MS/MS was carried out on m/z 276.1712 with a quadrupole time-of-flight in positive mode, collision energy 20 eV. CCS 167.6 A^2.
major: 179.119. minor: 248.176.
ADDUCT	[M+H-NH3]+
FORMULA	C15H24N4O2
FRAGMENTS	179.119 C10H15N2O+
SMILES	Cc1c(C(=O)N2CCCC2C(N)=O)cnn1CCC(C)C
